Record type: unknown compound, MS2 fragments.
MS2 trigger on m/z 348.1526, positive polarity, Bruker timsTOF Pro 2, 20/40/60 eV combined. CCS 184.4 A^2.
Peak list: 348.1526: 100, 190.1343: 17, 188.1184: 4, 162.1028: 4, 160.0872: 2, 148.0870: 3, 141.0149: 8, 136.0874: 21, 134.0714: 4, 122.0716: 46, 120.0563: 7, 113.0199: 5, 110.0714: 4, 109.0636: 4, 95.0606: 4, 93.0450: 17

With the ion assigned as [M+H]+, the free molecule has mass 348.1526 - 1.0073 = 347.1453.
Taking C18H19F2N3O2 from the 61 candidates at 10 ppm (+2.3 ppm error, RDBE 10).
What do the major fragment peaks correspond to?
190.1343 C11H16N3+, loss of C7H4F2O2
188.1184 C11H14N3+, loss of C7H6F2O2
141.0149 C7H3F2O+, loss of C11H17N3O
136.0874 C7H10N3+, loss of C11H10F2O2
122.0716 C6H8N3+, loss of C12H12F2O2
113.0199 C6H3F2+, loss of C12H17N3O2
93.0450 C5H5N2+, loss of C13H15F2NO2
Substructure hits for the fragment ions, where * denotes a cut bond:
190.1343 *CC1CCN(c2ncccc2N*)CC1
188.1184 *CC1CCN(c2ncccc2N*)CC1
141.0149 *C(=O)c1cc(F)cc(F)c1
113.0199 *c1cc(F)cc(F)c1
Verdict: O=C(Nc1cccnc1N1CCC(CO)CC1)c1cc(F)cc(F)c1 (formula C18H19F2N3O2).
